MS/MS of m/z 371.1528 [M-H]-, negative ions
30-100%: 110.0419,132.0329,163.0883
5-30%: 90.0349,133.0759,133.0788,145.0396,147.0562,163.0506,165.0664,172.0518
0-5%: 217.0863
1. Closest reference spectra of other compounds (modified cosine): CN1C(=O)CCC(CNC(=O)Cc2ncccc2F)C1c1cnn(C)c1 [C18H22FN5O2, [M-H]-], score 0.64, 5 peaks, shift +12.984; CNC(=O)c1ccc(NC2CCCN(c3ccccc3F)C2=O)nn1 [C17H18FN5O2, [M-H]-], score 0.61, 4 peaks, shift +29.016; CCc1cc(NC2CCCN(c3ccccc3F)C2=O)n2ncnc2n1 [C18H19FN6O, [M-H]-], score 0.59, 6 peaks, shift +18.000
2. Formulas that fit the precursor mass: C19H21FN4O3 (+0.8 ppm), C17H23F3N4S (+1.4 ppm), C15H30Cl2N2O4 (+4.9 ppm), C14H27F3N4S2 (-7.7 ppm), C16H22F6N2O (-9.6 ppm); 82 CHNOPSFCl formulas within 10 ppm
3. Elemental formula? C19H21FN4O3
4. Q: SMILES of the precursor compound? CN(CC(=O)Nc1cccc(F)c1)C(=O)c1ccc(N2CCOCC2)nc1
5. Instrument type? Bruker timsTOF Pro 2
6. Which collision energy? 60 eV
7. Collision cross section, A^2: 196.7
